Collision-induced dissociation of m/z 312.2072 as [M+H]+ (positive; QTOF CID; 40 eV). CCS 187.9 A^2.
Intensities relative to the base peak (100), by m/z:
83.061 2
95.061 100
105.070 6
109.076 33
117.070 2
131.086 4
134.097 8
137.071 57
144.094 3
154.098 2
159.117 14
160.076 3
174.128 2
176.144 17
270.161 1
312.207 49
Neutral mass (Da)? 311.1998
Which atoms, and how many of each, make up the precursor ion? C19H26N3O+
Dominant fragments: 176.144 C12H18N+, 159.117 C12H15+, 137.071 C7H9N2O+, 134.097 C9H12N+, 131.086 C10H11+, 109.076 C6H9N2+, 105.070 C8H9+, 95.061 C5H7N2+
Peak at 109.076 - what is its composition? C6H9N2+
Which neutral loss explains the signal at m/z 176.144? C7H8N2O
Identify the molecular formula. C19H25N3O
Total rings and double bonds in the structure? 9
Functional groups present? amide; benzene ring; pyrrolidine; imidazole
Molecular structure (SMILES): Cc1ccc(C2CC(C)N(C(=O)CCc3cncn3C)C2)cc1
